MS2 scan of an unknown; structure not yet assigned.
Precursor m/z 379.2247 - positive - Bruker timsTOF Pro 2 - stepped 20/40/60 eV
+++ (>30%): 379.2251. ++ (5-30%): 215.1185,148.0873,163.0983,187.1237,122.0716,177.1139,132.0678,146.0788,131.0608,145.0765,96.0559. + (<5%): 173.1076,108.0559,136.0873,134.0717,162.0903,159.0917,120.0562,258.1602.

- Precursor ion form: [M+H]+
- What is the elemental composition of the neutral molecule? C21H26N6O
- Functional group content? amide, benzene ring, piperazine, imidazole, pyrimidine
- Top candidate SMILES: CCCCc1nc2ccccc2n1CC(=O)N1CCN(c2ncccn2)CC1
